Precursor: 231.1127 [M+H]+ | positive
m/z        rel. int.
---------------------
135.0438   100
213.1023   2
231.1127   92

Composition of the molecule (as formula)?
C13H14N2O2
Annotated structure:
Cc1cc(C)n(Cc2cccc(C(=O)O)c2)n1
Which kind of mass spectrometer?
Orbitrap ID-X
CE:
NCE 20
